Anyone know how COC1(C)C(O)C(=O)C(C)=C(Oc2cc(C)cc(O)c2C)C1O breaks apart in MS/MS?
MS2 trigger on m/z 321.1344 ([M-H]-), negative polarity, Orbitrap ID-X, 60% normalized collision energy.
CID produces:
55.019 | 9 C3H3O- / 93.071 | 11 C7H9- /
107.050 | 29 C7H7O- / 123.045 | 12 C7H7O2- /
135.045 | 44 C8H7O2- / 137.060 | 100 C8H9O2- /
138.032 | 11 C7H6O3- / 153.055 | 27 C8H9O3-
